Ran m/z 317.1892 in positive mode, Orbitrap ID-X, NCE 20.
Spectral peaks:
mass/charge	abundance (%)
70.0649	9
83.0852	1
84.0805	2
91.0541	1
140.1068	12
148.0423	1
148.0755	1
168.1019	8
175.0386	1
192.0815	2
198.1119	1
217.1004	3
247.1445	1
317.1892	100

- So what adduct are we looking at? [M+H]+
- Can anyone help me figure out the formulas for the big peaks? 217.1004 C9H17N2O2S+; 140.1068 C8H14NO+; 70.0649 C4H8N+
- What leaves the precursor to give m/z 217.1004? C6H12O
- Formula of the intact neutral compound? C15H28N2O3S
- Candidate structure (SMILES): O=S(=O)(C1CCCCC1)N1CCC(N2CCOCC2)CC1
